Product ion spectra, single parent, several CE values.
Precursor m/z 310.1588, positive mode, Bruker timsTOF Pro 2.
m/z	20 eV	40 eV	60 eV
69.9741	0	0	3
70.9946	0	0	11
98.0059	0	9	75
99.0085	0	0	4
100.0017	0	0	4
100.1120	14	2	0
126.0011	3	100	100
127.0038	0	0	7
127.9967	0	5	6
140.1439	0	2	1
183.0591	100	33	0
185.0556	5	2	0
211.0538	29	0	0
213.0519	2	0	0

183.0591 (C8H11N2OS+) is most intense at low collision energy but is overtaken by 126.0011 (C5H4NOS+) at high collision energy.
Name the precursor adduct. [M+H]+
Annotate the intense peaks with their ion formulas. 211.0538 C9H11N2O2S+; 183.0591 C8H11N2OS+; 126.0011 C5H4NOS+; 100.1120 C6H14N+; 98.0059 C4H4NS+
Predicted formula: C15H23N3O2S
SMILES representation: Cc1cc(C(=O)NC(C)(C)C(=O)NCC2CCCC2)ns1
What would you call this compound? N-(cyclopentylmethyl)-2-methyl-2-[(5-methyl-1,2-thiazol-3-yl)formamido]propanamide
